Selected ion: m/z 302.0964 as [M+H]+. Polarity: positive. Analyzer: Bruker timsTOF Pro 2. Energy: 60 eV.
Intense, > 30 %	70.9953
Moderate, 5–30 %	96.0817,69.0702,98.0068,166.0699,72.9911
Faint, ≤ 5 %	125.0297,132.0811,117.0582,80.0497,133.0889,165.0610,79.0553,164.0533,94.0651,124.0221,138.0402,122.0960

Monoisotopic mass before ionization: 301.0885. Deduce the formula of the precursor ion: C15H16N3O2S+. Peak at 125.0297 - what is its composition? C6H7NS+. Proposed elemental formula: C15H15N3O2S. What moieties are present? pyridine, thiazole. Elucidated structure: O=c1oc2cccnc2n1Cc1csc(C2CCCC2)n1. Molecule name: 3-[(2-cyclopentyl-1,3-thiazol-4-yl)methyl]-2H,3H-[1,3]oxazolo[4,5-b]pyridin-2-one.
